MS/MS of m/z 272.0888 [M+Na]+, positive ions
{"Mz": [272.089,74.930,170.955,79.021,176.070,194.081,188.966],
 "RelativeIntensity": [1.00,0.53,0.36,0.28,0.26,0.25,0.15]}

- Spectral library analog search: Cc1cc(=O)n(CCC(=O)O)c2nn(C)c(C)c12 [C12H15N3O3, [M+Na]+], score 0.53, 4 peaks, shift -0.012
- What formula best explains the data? C13H15NO4
- Inferred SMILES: COc1ccccc1N1CC(C(=O)O)CCC1=O
- Instrument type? Orbitrap ID-X
- Which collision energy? merged NCE 20/30/60
